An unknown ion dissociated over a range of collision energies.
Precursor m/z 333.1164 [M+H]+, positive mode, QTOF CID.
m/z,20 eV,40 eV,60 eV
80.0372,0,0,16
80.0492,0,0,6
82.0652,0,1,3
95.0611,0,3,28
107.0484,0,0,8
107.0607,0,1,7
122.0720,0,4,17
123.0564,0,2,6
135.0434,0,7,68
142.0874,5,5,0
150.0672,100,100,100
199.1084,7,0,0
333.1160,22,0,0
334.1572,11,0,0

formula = C16H14F2N4O2
smiles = CCc1ncc(NC(=O)C(=O)N2CCc3c(F)cc(F)cc32)cn1
